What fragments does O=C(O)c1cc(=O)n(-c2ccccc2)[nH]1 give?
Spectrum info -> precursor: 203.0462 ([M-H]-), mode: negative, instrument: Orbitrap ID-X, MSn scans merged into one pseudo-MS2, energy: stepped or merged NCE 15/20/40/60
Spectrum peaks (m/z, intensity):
mass	I(rel)	Annotation
40.019	75
41.014	5
41.998	12	CNO-
65.998	57	C3NO-
92.050	4
116.050	19
117.046	36
159.056	100	C9H7N2O-
203.045	14	C10H7N2O3-
